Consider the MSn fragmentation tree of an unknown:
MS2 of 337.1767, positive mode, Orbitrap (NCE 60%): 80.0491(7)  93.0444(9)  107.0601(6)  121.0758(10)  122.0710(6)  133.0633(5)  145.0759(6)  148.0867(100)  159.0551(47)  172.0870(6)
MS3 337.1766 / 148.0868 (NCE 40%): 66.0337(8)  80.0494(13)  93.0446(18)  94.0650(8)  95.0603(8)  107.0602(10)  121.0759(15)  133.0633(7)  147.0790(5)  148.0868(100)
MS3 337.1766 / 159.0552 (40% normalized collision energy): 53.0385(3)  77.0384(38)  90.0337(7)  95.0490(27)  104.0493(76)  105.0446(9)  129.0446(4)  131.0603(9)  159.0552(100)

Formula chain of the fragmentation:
C18H21N6O+, minus C10H11N3O gives C8H10N3+
C18H21N6O+, minus C9H14N4 gives C9H7N2O+
Adduct	[M+H]+
Formula	C18H20N6O
Smiles	Cc1ccc(N2CC(N(C)C(=O)c3nn(C)c4ccccc34)C2)nn1
Name	N,1-dimethyl-N-[1-(6-methylpyridazin-3-yl)azetidin-3-yl]-1H-indazole-3-carboxamide
